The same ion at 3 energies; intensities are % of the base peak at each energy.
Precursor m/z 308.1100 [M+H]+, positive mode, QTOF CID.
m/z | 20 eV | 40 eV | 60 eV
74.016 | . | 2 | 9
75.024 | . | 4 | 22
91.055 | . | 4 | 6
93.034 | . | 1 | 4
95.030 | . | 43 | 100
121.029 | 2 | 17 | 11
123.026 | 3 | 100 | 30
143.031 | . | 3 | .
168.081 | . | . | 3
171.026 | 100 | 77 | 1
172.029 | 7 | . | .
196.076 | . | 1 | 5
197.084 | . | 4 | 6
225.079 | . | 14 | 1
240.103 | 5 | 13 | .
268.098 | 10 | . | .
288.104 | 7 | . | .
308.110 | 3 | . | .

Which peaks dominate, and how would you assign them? 268.098 C16H14NO3+; 171.026 C8H5F2O2+
Empirical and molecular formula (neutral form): C16H15F2NO3
Tentative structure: COc1ccc(C)cc1NC(=O)c1ccccc1OC(F)F
